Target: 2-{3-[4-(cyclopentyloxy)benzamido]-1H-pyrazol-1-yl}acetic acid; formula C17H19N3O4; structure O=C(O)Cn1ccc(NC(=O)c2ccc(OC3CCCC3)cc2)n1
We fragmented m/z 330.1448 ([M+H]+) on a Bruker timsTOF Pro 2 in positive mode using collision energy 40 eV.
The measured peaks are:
(93.0342,6.9)
(95.0499,5.0)
(96.0564,22.9)
(121.0295,100.0)
(142.0615,12.6)
(168.0414,6.2)
(216.0771,6.8)
(244.0721,60.4)
(262.0827,6.6)
CCS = 187.5
